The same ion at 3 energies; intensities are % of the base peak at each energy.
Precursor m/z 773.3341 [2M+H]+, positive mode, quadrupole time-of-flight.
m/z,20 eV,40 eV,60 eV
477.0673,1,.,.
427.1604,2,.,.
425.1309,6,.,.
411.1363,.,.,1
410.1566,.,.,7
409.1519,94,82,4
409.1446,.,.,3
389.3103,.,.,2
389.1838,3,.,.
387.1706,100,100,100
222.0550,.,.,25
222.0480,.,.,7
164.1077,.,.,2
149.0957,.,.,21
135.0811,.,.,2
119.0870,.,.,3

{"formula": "C24H22N2O3", "smiles": "COc1cc(C)c(NC(=O)c2cccc(Oc3ccc(C#N)cc3)c2)c(C)c1C"}
